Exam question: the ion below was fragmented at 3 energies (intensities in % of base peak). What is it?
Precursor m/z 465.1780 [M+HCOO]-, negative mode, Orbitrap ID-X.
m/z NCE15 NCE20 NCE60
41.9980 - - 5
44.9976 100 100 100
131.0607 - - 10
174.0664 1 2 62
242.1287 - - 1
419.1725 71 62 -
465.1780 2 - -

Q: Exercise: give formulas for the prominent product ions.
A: 419.1725 C23H23N4O4-, 44.9976 CHO2-
Q: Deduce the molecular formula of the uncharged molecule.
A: C23H24N4O4
Q: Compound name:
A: N-[(2H-1,3-BENZODIOXOL-5-YL)METHYL]-1-[3-(2-METHYLPHENYL)-1,2,4-OXADIAZOL-5-YL]PIPERIDINE-4-CARBOXAMIDE
Q: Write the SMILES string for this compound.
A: c1ccc(C)c(-c2noc(N3CCC(C(=O)NCc4ccc5c(c4)OCO5)CC3)n2)c1
